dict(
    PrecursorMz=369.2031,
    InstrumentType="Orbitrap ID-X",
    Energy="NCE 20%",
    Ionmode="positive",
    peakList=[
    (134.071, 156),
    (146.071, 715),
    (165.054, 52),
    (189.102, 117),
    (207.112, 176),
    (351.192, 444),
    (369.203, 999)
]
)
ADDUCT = [M+H]+
CANDIDATE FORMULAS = C15H29FN2O7 (-0.2 ppm), C19H24N6O2 (-0.7 ppm), C18H34ClFO2S (+1.7 ppm), C16H30F2N2O3S (+3.5 ppm), C21H33ClOS (+4.8 ppm); 29 CHNOPSFCl formulas within 5 ppm
FORMULA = C19H24N6O2
SMILES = CCn1nc2c(c1C(=O)NCc1nnc3ccc(C)cn13)CC(C)OC2C
